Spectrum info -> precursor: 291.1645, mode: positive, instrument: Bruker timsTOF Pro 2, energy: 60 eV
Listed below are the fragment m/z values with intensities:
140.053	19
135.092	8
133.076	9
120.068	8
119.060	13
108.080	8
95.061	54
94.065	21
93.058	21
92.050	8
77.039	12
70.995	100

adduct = [M+H]+
formula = C15H22N4S
smiles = CC(C)c1nc(CN2CCCC2c2cnn(C)c2)cs1
